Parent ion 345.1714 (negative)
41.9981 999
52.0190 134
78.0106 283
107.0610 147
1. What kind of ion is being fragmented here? [M-H]-
2. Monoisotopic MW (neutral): 346.1794
3. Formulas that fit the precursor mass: C17H27FO6 (-1.4 ppm), C21H22N4O (-2.0 ppm), C14H19FN10 (+2.5 ppm), C15H27ClF4N2 (-3.5 ppm); 23 CHNOPSFCl formulas within 5 ppm
4. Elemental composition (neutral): C21H22N4O
5. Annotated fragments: 107.0610 C6H7N2-, 41.9981 CNO-
6. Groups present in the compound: amide, benzene ring, pyridine, pyrazole
7. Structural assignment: Cc1ccc(CC(NC(=O)c2n[nH]c3c2CCC3)c2ccccn2)cc1
8. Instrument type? Orbitrap ID-X
9. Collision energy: NCE 60
